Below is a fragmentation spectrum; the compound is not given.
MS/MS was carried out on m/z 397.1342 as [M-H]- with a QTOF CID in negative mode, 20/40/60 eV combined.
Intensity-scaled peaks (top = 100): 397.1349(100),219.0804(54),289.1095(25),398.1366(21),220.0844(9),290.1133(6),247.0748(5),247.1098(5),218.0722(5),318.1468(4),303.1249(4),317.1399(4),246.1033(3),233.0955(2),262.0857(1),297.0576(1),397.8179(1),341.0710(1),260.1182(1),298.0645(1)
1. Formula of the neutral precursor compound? C20H22N4O3S
2. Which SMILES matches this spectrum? CCC(C)NC(=O)c1ccc(Nc2ncnc3ccc(S(C)(=O)=O)cc23)cc1
3. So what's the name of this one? N-(butan-2-yl)-4-[(6-methanesulfonylquinazolin-4-yl)amino]benzamide
